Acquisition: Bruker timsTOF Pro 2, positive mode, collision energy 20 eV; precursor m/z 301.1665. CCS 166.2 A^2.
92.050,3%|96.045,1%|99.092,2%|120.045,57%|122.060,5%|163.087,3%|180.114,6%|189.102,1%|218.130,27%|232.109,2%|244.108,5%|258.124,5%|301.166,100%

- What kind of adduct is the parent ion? [M+H]+
- Formulas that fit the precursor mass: C16H20N4O2 (+2.0 ppm), C16H28OS2 (+3.6 ppm), C13H26F2O3S (+7.2 ppm), C9H25FN6S2 (+8.7 ppm); 25 CHNOPSFCl formulas within 10 ppm
- From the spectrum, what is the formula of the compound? C16H20N4O2
- Give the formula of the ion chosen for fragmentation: C16H21N4O2+
- Determine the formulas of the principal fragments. 258.124 C14H16N3O2+; 218.130 C12H16N3O+; 180.114 C9H14N3O+; 122.060 C7H8NO+; 120.045 C7H6NO+
- Structure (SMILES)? c1c(C)noc1CN1CCN(C(=O)c2ccc(C)nc2)CC1
